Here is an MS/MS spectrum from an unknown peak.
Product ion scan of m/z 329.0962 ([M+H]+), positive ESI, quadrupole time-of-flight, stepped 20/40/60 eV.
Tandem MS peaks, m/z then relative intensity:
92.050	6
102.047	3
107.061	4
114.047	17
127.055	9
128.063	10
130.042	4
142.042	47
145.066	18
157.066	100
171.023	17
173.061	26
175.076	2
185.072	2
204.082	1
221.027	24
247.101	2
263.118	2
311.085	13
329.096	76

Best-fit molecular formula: C17H16N2O3S. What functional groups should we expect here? methoxy; sulfonamide; benzene ring; pyridine. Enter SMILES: COc1ccc2cc(S(=O)(=O)NCc3ccccn3)ccc2c1.
